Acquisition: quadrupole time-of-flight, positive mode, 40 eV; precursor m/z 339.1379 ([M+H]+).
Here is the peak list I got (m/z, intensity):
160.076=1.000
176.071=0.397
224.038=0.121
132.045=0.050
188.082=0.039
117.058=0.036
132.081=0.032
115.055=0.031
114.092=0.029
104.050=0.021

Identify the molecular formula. C16H22N2O4S
Any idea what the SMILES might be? O=C1CCCN1c1ccc(S(=O)(=O)N2CCCC(CO)C2)cc1
